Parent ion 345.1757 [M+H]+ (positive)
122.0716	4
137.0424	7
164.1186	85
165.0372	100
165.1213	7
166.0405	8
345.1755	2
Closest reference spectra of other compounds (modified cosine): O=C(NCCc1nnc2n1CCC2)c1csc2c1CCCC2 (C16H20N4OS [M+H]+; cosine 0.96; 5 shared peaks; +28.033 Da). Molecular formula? C18H24N4OS. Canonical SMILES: c12nnc(CCNC(=O)c3csc4c3CCCC4)n1CCCCC2. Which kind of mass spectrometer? Bruker timsTOF Pro 2. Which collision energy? 40 eV.
